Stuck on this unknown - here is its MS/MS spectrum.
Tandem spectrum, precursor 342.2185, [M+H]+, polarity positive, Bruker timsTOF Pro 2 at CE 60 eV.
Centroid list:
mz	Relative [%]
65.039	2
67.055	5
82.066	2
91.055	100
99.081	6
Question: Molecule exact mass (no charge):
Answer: 341.2103
Question: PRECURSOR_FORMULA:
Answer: C20H28N3O2+
Question: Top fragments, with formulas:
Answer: 99.081 C6H11O+, 91.055 C7H7+, 67.055 C5H7+
Question: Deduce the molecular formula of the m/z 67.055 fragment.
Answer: C5H7+
Question: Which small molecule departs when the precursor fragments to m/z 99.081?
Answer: C14H17N3O
Question: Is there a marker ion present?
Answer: 91.055 = benzyl/tropylium
Question: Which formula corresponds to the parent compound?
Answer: C20H27N3O2
Question: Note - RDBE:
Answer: 9
Question: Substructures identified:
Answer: methoxy, tertiary amine, benzene ring, piperidine
Question: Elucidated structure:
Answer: COC1(c2noc(C3CCN(Cc4ccccc4)CC3)n2)CCCC1
